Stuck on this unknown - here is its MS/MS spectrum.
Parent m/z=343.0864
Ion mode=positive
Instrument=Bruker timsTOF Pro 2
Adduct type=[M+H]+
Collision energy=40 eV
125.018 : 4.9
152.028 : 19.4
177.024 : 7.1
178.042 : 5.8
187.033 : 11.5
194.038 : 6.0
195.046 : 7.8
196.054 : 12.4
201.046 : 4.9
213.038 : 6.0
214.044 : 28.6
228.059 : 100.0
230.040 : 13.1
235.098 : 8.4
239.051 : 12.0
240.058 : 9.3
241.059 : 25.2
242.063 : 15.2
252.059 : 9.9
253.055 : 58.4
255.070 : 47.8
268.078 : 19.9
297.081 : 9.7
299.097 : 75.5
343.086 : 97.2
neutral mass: 342.0787
precursor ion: C16H15N4O3S+
fragments: 299.097 C15H15N4OS+; 255.070 C13H11N4S+; 253.055 C13H9N4S+; 252.059 C14H10N3S+; 214.044 C11H8N3S+
neutral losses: CO2 (carbon dioxide) to 299.097
formula: C16H14N4O3S
rdbe: 12
groups: carboxylic acid, benzene ring, morpholine, pyrimidine
smiles: O=C(O)C1COCCN1c1ncnc2c(-c3ccccc3)nsc12
